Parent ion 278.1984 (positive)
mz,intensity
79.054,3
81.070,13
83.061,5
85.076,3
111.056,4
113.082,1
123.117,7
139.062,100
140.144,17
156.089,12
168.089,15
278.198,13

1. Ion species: [M+H]+
2. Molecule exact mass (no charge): 277.1903
3. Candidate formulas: C12H28N3O2P (-2.9 ppm), C14H23N5O (+3.1 ppm), C14H31NS2 (+4.8 ppm), C11H27N5OS (-9.0 ppm); 7 CHNOPSFCl formulas within 10 ppm
4. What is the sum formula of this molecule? C14H23N5O
5. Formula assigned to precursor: C14H24N5O+
6. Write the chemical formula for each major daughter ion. 168.089 C6H10N5O+; 156.089 C5H10N5O+; 140.144 C9H18N+; 139.062 C5H7N4O+; 123.117 C9H15+; 111.056 C5H7N2O+; 83.061 C4H7N2+; 81.070 C6H9+
7. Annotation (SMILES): Cc1c(NC(=O)NC2CC2C2CCCCC2)nnn1C
8. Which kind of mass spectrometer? Bruker timsTOF Pro 2
9. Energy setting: stepped 20/40/60 eV
